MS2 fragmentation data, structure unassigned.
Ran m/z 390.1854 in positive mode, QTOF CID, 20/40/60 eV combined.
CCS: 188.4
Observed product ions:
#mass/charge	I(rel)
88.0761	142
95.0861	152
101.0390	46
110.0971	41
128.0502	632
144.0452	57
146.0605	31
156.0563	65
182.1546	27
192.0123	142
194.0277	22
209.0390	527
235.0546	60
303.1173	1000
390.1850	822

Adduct [M+H]+ -> M = 390.1854 - 1.0073 = 389.1781 Da
There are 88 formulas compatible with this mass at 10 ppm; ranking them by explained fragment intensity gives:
C20H27N3O3S +2.1 ppm, 100%
C11H29FN7O3PS +1.8 ppm, 97%
C18H21F2N7O +1.4 ppm, 95%
C20H24F5NO +0.8 ppm, 94%
The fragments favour C20H27N3O3S (+2.1 ppm; RDBE 9).
Product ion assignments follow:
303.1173 C16H19N2O2S+, loss of morpholine (C4H9NO)
192.0123 C9H6NO2S+, loss of C11H22N2O
128.0502 C9H6N+, loss of C11H22N2O3S
110.0971 C7H12N+, loss of C13H16N2O3S
95.0861 C7H11+, loss of C13H17N3O3S
88.0761 C4H10NO+, loss of C16H18N2O2S
Candidate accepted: CC(NS(=O)(=O)c1cccc2cnccc12)C1(N2CCOCC2)CCCC1, C20H27N3O3S.
